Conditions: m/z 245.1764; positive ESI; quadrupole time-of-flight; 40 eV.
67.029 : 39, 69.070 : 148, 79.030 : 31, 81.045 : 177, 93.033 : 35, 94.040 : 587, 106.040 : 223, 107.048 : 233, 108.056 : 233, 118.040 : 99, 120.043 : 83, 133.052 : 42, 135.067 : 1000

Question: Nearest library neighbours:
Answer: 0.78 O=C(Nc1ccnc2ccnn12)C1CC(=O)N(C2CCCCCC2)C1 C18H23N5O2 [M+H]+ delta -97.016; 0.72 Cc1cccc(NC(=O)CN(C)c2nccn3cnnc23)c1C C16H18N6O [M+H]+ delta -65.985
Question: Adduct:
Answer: [M+H]+
Question: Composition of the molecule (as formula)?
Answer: C14H20N4
Question: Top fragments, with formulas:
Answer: 135.067 C6H7N4+; 108.056 C5H6N3+; 107.048 C5H5N3+
Question: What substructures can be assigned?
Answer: nitrile, long alkyl chain
Question: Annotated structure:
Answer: CN(c1cnc(C#N)cn1)C1CCCCCCC1
Question: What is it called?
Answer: 5-[cyclooctyl(methyl)amino]pyrazine-2-carbonitrile
